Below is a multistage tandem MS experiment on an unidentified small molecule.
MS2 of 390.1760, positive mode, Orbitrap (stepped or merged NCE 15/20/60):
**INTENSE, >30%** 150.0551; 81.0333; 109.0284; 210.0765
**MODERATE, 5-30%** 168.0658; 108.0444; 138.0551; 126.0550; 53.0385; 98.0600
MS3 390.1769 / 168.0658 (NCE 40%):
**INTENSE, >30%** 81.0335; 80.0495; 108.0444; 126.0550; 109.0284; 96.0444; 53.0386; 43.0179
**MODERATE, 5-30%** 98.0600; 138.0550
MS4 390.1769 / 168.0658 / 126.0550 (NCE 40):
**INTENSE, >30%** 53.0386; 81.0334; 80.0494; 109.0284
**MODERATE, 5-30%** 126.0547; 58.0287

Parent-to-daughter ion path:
C17H28NO9+, minus C9H18O6 gives C8H10NO3+, minus C2H2O gives C6H8NO2+
ADDUCT: [M+H]+
FORMULA: C17H27NO9
CLASS: Organic oxygen compounds > Organooxygen compounds > Carbohydrates and carbohydrate conjugates
SMILES: C1(COC(C)=O)OC(OC(C)C)C(NC(C)=O)C(OC(C)=O)C1OC(C)=O
